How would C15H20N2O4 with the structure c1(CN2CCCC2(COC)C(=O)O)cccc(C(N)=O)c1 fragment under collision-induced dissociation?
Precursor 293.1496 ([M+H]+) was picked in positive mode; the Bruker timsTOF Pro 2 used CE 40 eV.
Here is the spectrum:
n              m/z            intensidade
1              134.060        100
2              106.066        17
3              100.076        9
4              131.118        9
5              79.054         8
6              77.039         5
7              114.091        4
8              124.113        3
9              85.064         3
10             116.048        3
11             119.050        2
12             113.059        2
13             91.054         2
CCS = 167.8
